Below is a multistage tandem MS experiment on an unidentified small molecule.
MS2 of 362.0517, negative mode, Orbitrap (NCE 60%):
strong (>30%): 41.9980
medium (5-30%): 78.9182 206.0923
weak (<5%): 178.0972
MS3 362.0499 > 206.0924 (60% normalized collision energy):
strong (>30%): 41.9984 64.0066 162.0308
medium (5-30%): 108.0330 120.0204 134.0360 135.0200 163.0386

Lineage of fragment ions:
C16H17BrN3O2- -(C6H5Br)-> C10H12N3O2-
adduct: [M-H]-
formula: C16H18BrN3O2
smiles: CC(C)CN1CC2=C(C1=O)C(c1ccc(Br)cc1)NC(=O)N2
